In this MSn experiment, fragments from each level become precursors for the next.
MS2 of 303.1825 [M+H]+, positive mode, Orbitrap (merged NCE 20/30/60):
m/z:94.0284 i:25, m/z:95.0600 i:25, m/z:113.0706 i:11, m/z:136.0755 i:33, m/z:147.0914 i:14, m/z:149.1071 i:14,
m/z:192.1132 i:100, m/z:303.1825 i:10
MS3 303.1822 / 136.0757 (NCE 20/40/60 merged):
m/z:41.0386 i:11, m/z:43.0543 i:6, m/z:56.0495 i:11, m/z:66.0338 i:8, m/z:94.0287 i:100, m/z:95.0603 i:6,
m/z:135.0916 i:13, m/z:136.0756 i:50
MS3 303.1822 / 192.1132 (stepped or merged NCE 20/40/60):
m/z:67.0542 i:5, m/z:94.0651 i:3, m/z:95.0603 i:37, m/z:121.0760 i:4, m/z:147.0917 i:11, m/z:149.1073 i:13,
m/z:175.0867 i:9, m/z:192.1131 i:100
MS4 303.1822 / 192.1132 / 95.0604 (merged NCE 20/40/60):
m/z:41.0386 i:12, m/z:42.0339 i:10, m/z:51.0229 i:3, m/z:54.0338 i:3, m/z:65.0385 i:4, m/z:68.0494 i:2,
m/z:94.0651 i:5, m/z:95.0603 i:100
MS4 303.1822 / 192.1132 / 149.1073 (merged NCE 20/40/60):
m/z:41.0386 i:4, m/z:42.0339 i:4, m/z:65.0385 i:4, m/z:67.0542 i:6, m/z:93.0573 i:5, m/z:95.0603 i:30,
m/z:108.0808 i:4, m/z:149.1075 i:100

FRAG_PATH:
C16H23N4O2+, minus C8H13N3O gives C8H10NO+
C16H23N4O2+, minus C6H9NO gives C10H14N3O+, minus C5H7NO gives C5H7N2+
C16H23N4O2+, minus C6H9NO gives C10H14N3O+, minus CHNO gives C9H13N2+
{"formula": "C16H22N4O2", "smiles": "Cc1cc(C2CCCN(C(=O)NCCc3ccco3)C2)n[nH]1"}
